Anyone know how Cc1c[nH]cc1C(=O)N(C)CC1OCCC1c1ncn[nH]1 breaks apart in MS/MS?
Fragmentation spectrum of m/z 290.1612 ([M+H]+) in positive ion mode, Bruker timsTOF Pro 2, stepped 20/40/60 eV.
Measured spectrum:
strong (>30%): 108.046 152.083 183.125
medium (5-30%): 110.072 124.088 290.162
weak (<5%): 80.050 109.055 122.072
